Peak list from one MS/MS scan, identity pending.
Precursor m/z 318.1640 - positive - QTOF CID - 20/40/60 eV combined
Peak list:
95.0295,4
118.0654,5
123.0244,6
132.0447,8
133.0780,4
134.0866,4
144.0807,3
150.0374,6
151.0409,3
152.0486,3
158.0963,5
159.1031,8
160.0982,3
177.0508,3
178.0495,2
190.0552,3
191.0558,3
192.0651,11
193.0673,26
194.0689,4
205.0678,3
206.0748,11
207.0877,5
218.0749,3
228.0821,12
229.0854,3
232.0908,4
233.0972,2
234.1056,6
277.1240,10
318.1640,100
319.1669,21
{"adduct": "[M+H]+", "formula": "C17H23N3OS", "smiles": "C=CCn1c(C)cc(-c2csc(NCC3CCCO3)n2)c1C"}
